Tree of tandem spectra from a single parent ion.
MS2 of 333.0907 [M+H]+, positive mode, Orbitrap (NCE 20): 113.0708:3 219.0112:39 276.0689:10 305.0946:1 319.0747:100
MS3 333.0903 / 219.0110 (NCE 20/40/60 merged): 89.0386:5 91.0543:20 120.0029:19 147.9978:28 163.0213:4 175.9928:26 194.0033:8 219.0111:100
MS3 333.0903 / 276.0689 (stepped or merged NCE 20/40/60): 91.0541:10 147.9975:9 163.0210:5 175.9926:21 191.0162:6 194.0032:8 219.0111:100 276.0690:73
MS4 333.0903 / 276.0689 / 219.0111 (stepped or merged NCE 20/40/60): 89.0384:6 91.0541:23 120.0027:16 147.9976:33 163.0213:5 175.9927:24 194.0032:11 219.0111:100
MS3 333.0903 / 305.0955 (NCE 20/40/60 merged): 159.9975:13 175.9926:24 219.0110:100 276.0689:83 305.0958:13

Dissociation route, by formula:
C16H17N2O4S+, minus C5H10N2O gives C11H7O3S+
C16H17N2O4S+, minus C2H3NO gives C14H14NO3S+, minus C3H7N gives C11H7O3S+
C16H17N2O4S+, minus CO gives C15H17N2O3S+
formula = C16H16N2O4S
smiles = COC(=O)c1cccc2sc(C(=O)N3CC(=O)NC(C)C3)cc12
